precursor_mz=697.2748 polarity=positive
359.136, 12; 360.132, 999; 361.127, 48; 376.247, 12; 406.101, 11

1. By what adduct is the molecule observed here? [2M+Na]+
2. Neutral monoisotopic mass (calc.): 337.1426
3. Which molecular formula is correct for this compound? C19H19N3O3
4. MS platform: Bruker timsTOF Pro 2
5. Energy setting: 40 eV
6. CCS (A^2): 259.3
